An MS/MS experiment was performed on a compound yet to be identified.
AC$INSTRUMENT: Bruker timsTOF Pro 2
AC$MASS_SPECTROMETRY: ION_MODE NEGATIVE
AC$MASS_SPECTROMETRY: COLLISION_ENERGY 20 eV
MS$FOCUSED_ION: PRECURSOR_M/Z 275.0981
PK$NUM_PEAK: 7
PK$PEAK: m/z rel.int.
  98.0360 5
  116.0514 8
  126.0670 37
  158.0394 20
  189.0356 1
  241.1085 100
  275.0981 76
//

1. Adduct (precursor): [M-H]-
2. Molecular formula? C13H16N4OS
3. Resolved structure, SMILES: C(Nc1nnc(Cc2ccccc2)s1)C(=O)NCC
